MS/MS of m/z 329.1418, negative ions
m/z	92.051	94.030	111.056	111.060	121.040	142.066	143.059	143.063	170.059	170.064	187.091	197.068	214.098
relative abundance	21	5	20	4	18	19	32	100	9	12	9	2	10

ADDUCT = [M-H]-
FORMULA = C17H19FN4O2
RDBE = 10
SMILES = C(Cc1cnn(-c2ccccc2)c1)C(=O)N1CC(F)CC1C(N)=O
INSTRUMENT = Bruker timsTOF Pro 2
COLLISION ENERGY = 40 eV
CCS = 176.0
